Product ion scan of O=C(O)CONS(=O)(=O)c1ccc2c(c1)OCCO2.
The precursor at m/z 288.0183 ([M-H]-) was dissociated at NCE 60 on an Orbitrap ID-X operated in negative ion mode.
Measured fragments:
strong (>30%): 122.0244
medium (5-30%): 79.9808 94.0294 214.0180
weak (<5%): 61.9701 78.9729 95.0135 120.0452
